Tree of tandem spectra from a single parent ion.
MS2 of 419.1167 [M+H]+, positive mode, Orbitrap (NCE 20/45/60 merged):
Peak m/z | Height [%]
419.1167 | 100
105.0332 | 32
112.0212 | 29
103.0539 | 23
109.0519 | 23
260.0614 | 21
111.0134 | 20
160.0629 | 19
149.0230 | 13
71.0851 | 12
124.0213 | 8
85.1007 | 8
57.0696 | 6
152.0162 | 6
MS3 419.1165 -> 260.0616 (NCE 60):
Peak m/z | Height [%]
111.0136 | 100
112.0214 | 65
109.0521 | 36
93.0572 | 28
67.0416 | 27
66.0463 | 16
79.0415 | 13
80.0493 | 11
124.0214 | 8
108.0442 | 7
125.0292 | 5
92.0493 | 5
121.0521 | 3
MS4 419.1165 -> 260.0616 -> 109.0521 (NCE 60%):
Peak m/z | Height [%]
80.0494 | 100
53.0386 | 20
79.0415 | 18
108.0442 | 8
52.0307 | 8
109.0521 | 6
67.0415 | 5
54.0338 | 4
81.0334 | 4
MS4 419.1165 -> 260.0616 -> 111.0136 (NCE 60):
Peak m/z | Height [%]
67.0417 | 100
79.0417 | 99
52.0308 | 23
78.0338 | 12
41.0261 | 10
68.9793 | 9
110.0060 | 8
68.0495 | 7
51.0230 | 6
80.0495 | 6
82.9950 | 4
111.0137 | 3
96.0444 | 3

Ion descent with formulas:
C22H19N4O3S+ -(C9H7N2O)-> C13H12N2O2S+ -(C7H5NOS)-> C6H7NO+
C22H19N4O3S+ -(C9H7N2O)-> C13H12N2O2S+ -(C8H7NO2)-> C5H5NS+
Q: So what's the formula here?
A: C22H18N4O3S
Q: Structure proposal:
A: O=C(CSc1ccncc1)Nc1ccc(OCc2nnc(-c3ccccc3)o2)cc1
Q: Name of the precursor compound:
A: N-{4-[(5-PHENYL-1,3,4-OXADIAZOL-2-YL)METHOXY]PHENYL}-2-(PYRIDIN-4-YLSULFANYL)ACETAMIDE
